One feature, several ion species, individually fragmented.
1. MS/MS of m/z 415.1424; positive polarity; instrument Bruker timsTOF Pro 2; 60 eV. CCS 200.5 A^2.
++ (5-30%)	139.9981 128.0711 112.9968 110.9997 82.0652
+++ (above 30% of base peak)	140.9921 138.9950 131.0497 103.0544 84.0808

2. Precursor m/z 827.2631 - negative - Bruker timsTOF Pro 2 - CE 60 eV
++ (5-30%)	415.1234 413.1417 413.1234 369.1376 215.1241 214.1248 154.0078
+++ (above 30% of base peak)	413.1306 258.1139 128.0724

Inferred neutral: 414.1351 from 415.1424 as [M+H]+; 414.1352 from 827.2631 as [2M-H]-
- Which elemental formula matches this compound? C22H23ClN2O4
- Peak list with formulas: from the [M+H]+ precursor, 138.9950 C7H4ClO+; 131.0497 C9H7O+; 110.9997 C6H4Cl+; 103.0544 C8H7+; 84.0808 C5H10N+
- Which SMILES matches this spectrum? N1(C(=O)CC(NC(=O)c2ccccc2Cl)c2ccccc2)CCC(C)(C(=O)O)C1
